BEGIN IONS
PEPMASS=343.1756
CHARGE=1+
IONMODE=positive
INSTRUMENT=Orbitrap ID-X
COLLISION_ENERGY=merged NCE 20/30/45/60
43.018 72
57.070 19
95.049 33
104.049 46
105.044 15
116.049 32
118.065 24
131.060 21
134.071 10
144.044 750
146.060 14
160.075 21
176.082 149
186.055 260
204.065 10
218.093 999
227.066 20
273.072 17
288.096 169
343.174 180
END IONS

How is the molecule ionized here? [M+H]+. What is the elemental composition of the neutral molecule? C18H22N4O3. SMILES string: Cc1onc(-c2ccccc2)c1C(=O)NNC(=O)NC1CCCCC1.
